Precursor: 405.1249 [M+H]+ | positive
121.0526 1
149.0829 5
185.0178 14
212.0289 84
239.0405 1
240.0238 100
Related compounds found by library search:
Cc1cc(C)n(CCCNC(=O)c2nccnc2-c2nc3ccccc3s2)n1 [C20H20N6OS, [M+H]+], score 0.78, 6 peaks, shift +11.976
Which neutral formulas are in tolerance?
C19H16N8OS (+2.1 ppm), C18H23F3N2OS2 (-6.8 ppm), C19H13FN8O2 (+7.6 ppm), C14H21ClN6O6 (-8.6 ppm), C11H24N4O10S (-9.1 ppm); 188 CHNOPSFCl formulas within 10 ppm
What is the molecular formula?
C19H16N8OS
Ion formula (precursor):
C19H17N8OS+
What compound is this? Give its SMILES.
N#Cc1c(CCCNC(=O)c2nccnc2-c2nc3ccccc3s2)n[nH]c1N
What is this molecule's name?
N-[3-(5-amino-4-cyano-1H-pyrazol-3-yl)propyl]-3-(1,3-benzothiazol-2-yl)pyrazine-2-carboxamide
Which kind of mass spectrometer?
Bruker timsTOF Pro 2
Energy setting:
40 eV
Collision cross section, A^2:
187.7
